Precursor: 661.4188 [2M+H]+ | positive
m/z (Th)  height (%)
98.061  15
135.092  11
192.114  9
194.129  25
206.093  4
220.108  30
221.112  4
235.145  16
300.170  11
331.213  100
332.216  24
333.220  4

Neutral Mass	330.2056
Formula	C18H26N4O2
Precursor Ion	C36H53N8O4+
Fragments	331.213 C18H27N4O2+, 235.145 C13H19N2O2+, 220.108 C11H14N3O2+, 194.129 C10H16N3O+, 98.061 C5H8NO+
Smiles	Cc1c(C2C(C(=O)NCC3=CCCCC3)CC(=O)N2C)cnn1C
Instrument	Bruker timsTOF Pro 2
Collision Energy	20/40/60 eV combined
Ccs	275.1
